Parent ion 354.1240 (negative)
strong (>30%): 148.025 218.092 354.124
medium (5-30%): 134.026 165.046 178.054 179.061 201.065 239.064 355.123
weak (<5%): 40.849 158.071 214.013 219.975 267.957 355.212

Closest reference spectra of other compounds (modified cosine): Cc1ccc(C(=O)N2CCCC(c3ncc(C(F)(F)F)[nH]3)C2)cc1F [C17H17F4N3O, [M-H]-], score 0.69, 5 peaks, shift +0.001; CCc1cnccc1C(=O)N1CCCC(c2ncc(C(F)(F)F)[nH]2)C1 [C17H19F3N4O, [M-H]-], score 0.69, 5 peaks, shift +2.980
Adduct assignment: [M-H]-
Candidate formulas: C17H17F4N3O (+1.4 ppm), C11H19F6N3O3 (-5.0 ppm), C14H18FN5O5 (+5.9 ppm), C13H22FNO9 (+9.6 ppm); 73 CHNOPSFCl formulas within 10 ppm
Formula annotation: C17H17F4N3O
Precursor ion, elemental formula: C17H16F4N3O-
Identify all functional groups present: amide, benzene ring, piperidine, imidazole, trifluoromethyl, aryl fluoride
Structure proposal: c1cc(F)cc(C)c1C(=O)N1CCCC(c2ncc(C(F)(F)F)[nH]2)C1
Instrument: Bruker timsTOF Pro 2
Energy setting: 40 eV
CCS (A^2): 187.7
